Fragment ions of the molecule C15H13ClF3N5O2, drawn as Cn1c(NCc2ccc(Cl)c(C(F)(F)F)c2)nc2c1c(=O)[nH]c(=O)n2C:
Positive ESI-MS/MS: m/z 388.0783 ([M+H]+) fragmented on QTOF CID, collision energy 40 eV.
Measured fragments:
195.076:100.0
193.003:40.8 C8H5ClF3+
152.070:31.8
388.079:18.3 C15H14ClF3N5O2+
194.068:15.8 C7H8N5O2+
325.067:12.0
124.075:7.8
175.013:3.7
123.067:3.5
180.053:3.1
82.053:2.1
151.062:2.1
Collision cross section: 182.3
